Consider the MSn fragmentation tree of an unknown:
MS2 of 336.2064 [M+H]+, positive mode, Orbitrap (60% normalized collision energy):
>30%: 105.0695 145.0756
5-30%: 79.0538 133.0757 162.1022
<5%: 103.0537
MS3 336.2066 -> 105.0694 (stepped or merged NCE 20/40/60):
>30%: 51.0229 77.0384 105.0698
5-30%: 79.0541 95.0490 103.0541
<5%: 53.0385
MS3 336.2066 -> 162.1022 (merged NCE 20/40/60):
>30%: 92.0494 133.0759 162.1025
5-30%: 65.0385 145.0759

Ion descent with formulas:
C21H26N3O+ -(C13H17N3O)-> C8H9+
C21H26N3O+ -(C12H14O)-> C9H12N3+
Question: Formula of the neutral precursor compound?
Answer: C21H25N3O
Question: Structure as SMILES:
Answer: c1(C(C)n2c(CCNC(=O)C(C)C)nc3ccccc32)ccccc1
